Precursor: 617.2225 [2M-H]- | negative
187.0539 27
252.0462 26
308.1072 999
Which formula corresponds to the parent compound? C14H19N3O3S
Parent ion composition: C28H37N6O6S2-
Key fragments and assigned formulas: 308.1072 C14H18N3O3S-
2D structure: c1cc(NS(=O)(=O)c2cn(C(C)CC)cn2)cc(O)c1C
Which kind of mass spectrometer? Bruker timsTOF Pro 2
Which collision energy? 40 eV
Collision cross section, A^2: 240.9
